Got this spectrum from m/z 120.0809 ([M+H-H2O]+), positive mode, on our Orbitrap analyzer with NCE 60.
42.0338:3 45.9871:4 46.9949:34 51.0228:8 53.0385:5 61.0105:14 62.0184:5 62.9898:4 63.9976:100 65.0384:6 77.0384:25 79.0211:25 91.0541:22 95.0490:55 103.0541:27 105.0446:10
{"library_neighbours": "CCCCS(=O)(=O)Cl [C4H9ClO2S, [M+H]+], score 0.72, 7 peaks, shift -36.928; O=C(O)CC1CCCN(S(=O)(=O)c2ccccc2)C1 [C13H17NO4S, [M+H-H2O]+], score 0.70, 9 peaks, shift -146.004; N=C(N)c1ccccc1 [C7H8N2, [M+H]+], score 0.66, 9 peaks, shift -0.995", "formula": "C8H11NO", "fragments": "103.0541 C8H7+, 91.0541 C7H7+, 77.0384 C6H5+", "diagnostic_ions": "91.0541 = benzyl/tropylium, 77.0384 = phenyl", "class": "Organic nitrogen compounds > Organonitrogen compounds > Amines", "smiles": "NCC(O)c1ccccc1", "name": "2-Amino-1-phenylethanol"}
